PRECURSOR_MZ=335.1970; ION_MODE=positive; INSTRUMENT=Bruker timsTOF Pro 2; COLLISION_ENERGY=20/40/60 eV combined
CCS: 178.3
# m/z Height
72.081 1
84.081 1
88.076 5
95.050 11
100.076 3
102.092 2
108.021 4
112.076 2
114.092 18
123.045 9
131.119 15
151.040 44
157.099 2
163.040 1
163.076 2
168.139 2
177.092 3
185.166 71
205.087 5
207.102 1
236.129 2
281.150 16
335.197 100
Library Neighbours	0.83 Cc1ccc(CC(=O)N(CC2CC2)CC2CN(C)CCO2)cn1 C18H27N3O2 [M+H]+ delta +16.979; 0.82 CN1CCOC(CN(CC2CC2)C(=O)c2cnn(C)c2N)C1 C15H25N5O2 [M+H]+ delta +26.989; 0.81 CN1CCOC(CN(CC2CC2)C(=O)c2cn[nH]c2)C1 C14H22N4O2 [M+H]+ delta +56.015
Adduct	[M+H]+
Formula	C18H26N2O4
Groups	amide; phenol; methoxy; tertiary amine; benzene ring; morpholine
Smiles	COc1ccc(O)c(C(=O)N(CC2CC2)CC2CN(C)CCO2)c1
